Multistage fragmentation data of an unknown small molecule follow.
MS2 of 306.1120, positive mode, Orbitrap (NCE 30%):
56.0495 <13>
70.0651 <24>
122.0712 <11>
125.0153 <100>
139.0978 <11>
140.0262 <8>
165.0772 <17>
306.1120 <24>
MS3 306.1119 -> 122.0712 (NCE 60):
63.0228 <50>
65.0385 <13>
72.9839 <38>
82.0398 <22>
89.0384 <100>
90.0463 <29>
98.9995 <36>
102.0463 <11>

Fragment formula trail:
C14H17ClN5O+ -(C8H9ClN2O)-> C6H8N3+
{"adduct": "[M+H]+", "formula": "C14H16ClN5O", "smiles": "O=C(NCc1ccc(Cl)cc1)N1CC(Cn2ccnn2)C1"}
